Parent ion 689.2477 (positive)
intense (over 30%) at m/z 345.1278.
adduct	[2M+H]+
formula	C18H20N2O3S
instrument	Bruker timsTOF Pro 2
collision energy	20 eV
ccs	237.3
